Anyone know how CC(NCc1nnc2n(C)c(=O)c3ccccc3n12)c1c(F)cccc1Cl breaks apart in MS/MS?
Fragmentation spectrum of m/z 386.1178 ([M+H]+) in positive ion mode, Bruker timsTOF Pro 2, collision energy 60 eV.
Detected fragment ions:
strong (>30%): 157.022 [C8H7ClF+] 201.078
medium (5-30%): 101.039 [C8H5+] 116.050 121.045 [C8H6F+] 130.029 132.045 137.016 144.045 145.042 186.054 213.078 [C11H9N4O+]
CCS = 183.3
